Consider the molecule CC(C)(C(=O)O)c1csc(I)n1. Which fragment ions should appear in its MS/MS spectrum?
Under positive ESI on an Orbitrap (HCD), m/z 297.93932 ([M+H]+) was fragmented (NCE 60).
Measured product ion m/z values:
58.99464 8
65.03814 38
66.04597 28
70.99451 6
97.01008 7
98.01801 6
99.02579 20
124.02110 7 C6H6NS+
125.02887 9 C6H7NS+
223.90251 17 C4H3INS+
241.91293 10 C4H5INOS+
251.93382 100 C6H7INS+
